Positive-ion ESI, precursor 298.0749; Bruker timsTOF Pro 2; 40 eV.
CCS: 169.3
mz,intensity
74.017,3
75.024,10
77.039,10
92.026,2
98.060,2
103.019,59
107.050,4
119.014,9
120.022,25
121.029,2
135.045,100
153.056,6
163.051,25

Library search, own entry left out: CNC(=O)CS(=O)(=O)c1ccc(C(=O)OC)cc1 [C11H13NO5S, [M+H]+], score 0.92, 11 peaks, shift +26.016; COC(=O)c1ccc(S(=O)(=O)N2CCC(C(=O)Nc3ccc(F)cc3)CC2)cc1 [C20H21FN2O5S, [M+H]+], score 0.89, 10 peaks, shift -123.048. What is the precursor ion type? [M+H]+. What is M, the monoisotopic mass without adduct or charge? 297.0671. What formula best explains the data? C13H15NO5S. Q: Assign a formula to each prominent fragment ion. 135.045 C8H7O2+; 120.022 C7H4O2+; 103.019 C7H3O+. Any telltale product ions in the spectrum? 77.039 = phenyl. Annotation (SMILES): O=C(CS(=O)(=O)c1ccc(C(=O)OC)cc1)NC1CC1.
